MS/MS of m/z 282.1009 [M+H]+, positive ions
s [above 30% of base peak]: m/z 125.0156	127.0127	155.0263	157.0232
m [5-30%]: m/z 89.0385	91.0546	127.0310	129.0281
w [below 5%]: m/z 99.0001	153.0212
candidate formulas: C13H16ClN3O2 (+1.8 ppm), C8H17Cl2N7 (+4.9 ppm), C9H20N3O3PS (-9.5 ppm); 23 CHNOPSFCl formulas within 10 ppm
formula: C13H16ClN3O2
precursor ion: C13H17ClN3O2+
fragments: 155.0263 C8H8ClO+; 127.0310 C7H8Cl+; 125.0156 C7H6Cl+; 99.0001 C5H4Cl+; 91.0546 C7H7+; 89.0385 C7H5+
rdbe: 7
smiles: COc1ccc(Cl)cc1CN(C)Cc1nnc(C)o1
name: [(5-chloro-2-methoxyphenyl)methyl](methyl)[(5-methyl-1,3,4-oxadiazol-2-yl)methyl]amine
instrument: Bruker timsTOF Pro 2
collision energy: 40 eV
ccs: 162.1
